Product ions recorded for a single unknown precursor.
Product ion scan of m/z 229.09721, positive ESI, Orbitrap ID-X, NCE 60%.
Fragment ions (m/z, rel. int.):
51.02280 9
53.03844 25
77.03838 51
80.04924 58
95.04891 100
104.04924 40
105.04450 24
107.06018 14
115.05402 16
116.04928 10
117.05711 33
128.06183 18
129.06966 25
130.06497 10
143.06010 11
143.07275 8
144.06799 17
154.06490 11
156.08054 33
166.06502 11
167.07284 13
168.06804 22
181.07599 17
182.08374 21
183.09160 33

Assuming [M+H]+, subtracting the adduct gives 229.09721 - 1.0073 = 228.0899 Da for the neutral.
We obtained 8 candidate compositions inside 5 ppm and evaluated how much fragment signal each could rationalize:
C13H12N2O2 +0.2 ppm, 100%
C5H14ClFN6O -1.0 ppm, 36%
C8H13ClN6 +4.0 ppm, 40%
C10H13FN2O3 -4.8 ppm, 56%
Result: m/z 156.08054 explained (C11H10N+, C13H12N2O2); not explained (C10H13FN2O3).
Fragment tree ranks C13H12N2O2 first (+0.2 ppm, RDBE 9).
Observed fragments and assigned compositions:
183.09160 C12H11N2+, loss of formic acid (or H2O + CO) (CH2O2)
156.08054 C11H10N+, loss of C2H3NO2
105.04450 C6H5N2+, loss of C7H8O2
77.03838 C6H5+, loss of C7H8N2O2; phenyl
53.03844 C4H5+, loss of C9H8N2O2
Structure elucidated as O=C(O)C1CC1c1cnn(-c2ccccc2)c1; its formula is C13H12N2O2.
Note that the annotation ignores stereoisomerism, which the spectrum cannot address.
